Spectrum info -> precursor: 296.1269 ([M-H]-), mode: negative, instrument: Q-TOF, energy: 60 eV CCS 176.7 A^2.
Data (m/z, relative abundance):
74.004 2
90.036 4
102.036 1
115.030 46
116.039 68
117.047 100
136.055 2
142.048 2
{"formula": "C14H15N7O", "smiles": "Cc1nn(C)c(C)c1NC(=O)c1ccc(-n2cnnn2)cc1", "name": "4-(1H-1,2,3,4-tetrazol-1-yl)-N-(1,3,5-trimethyl-1H-pyrazol-4-yl)benzamide"}
